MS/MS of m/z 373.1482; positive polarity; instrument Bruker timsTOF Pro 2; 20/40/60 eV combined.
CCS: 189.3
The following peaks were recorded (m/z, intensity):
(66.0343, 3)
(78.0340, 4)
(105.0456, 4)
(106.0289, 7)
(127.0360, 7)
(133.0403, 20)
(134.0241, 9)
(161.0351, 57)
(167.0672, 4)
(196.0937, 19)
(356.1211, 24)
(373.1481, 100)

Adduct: [M+H]+
Formula: C19H18F2N4O2
Smiles: Cc1noc2ncc(C(=O)NC3CNCCC3c3ccc(F)c(F)c3)cc12
Name: rac-N-[(3R,4S)-4-(3,4-difluorophenyl)piperidin-3-yl]-3-methyl-[1,2]oxazolo[5,4-b]pyridine-5-carboxamide
